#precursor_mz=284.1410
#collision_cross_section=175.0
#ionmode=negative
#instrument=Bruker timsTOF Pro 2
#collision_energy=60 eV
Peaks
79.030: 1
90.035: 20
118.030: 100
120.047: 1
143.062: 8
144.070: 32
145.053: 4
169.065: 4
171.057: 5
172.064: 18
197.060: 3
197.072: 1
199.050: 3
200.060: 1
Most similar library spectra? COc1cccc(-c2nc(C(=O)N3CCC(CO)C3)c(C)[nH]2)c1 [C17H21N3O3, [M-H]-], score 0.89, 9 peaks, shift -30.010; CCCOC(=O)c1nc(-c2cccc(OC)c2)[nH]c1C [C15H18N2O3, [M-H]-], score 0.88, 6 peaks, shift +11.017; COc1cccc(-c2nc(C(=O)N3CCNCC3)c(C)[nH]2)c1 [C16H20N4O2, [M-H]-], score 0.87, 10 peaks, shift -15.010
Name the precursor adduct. [M-H]-
Neutral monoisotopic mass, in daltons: 285.1477
What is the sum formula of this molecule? C16H19N3O2
What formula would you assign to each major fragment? 172.064 C10H8N2O-; 144.070 C9H8N2-; 143.062 C9H7N2-
Compute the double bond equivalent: 9
Structure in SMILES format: c1cc(OC)cc(-c2nc(C(=O)N3CC(C)C3)c(C)[nH]2)c1
